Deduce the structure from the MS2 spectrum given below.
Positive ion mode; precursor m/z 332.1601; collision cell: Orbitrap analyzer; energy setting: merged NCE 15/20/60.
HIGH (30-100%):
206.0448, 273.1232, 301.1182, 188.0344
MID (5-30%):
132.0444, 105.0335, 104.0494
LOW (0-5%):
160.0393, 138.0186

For [M+H]+ the neutral molecule weighs 332.1601 - 1.0073 = 331.1528.
Within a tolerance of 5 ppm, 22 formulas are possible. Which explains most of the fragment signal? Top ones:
C15H23F2N3OS -0.5 ppm, 99%
C17H21N3O4 -1.2 ppm, 100%
C9H23ClFN7O3 -2.0 ppm, 91%
C17H21N3O4 accounts for m/z 160.0393 as C9H6NO2+, something the runner-up C15H23F2N3OS cannot do.
Best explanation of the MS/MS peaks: C17H21N3O4 (-1.2 ppm, RDBE 9).
Fragment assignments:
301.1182 C16H17N2O4+, loss of methylamine (CH5N)
273.1232 C15H17N2O3+, loss of C2H5NO
188.0344 C10H6NO3+, loss of C7H16N2O
132.0444 C8H6NO+, loss of C9H16N2O3
Candidate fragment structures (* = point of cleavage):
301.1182 *C(=O)C(CC(C)C)NC(=O)c1ccc(-c2ccco2)[nH]c1=O
273.1232 *C(CC(C)C)NC(=O)c1ccc(-c2ccco2)[nH]c1=O
188.0344 *C(=O)c1ccc(-c2ccco2)[nH]c1=O
Formula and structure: C17H21N3O4; CNC(=O)C(CC(C)C)NC(=O)c1ccc(-c2ccco2)[nH]c1=O
